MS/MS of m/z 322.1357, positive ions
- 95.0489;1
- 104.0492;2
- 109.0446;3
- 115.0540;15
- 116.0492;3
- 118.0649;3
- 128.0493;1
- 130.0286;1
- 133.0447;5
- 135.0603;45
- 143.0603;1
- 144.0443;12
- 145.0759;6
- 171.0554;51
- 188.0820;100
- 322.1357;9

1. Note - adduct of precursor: [M+H]+
2. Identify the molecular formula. C19H16FN3O
3. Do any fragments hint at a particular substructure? 109.0446 = fluorobenzyl
4. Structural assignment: O=C(NC1CCc2ccc(F)cc21)c1cn[nH]c1-c1ccccc1
5. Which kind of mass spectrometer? Orbitrap ID-X
6. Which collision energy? merged NCE 15/20/60
